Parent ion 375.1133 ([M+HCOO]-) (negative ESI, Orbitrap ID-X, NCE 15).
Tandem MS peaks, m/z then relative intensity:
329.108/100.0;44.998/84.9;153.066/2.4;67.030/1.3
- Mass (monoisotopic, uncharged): 330.1150
- Elemental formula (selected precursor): C17H19N4O4S-
- For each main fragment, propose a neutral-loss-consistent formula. 329.108 C16H17N4O2S-
- What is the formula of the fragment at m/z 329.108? C16H17N4O2S-
- What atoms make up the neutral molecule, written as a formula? C16H18N4O2S
- SMILES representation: Cc1noc(C)c1CC(=O)NCC(c1cccs1)n1cccn1
